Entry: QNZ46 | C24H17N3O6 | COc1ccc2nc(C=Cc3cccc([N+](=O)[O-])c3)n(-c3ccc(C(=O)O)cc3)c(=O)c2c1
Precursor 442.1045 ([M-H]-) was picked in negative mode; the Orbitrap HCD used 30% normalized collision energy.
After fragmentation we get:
30-100%	383.0895
5-30%	122.0238,353.0909,366.0867,367.1059,368.1150,398.1129,400.1056
